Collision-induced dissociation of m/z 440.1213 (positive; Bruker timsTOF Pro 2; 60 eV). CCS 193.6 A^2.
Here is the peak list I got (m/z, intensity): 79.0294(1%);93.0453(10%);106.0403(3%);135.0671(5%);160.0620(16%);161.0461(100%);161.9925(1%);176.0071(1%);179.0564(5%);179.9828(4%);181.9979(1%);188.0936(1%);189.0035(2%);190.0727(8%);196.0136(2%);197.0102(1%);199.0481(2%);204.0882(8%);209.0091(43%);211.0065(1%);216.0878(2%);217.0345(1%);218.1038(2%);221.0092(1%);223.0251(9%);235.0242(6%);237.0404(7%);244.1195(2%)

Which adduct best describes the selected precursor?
[M+H]+
Mass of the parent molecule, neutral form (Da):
439.1135
Formula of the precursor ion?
C18H18ClF3N7O+
Formula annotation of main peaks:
209.0091 C7H5ClF3N2+, 161.0461 C7H5N4O+, 160.0620 C7H6N5+
Peak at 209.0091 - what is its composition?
C7H5ClF3N2+
Determine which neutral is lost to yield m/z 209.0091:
C11H13N5O
Suggest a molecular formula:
C18H17ClF3N7O
From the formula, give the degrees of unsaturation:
12
What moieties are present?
amide; pyridine; pyrimidine; trifluoromethyl; aryl chloride
Elucidated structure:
c1c(C(F)(F)F)cnc(N2CCCN(C(=O)c3nc4nccc(C)n4n3)CC2)c1Cl
